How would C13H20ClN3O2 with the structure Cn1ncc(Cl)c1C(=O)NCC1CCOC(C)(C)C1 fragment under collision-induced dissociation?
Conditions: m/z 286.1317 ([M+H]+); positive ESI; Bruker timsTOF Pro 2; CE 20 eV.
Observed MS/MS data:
- INTENSE, > 30 %: 109.1017	143.0010	172.0277
- MODERATE, 5–30 %: 81.0704	83.0860	126.1279	127.1125	160.0276	268.1217	286.1327
- FAINT, ≤ 5 %: 67.0548	240.0901
CCS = 162.2
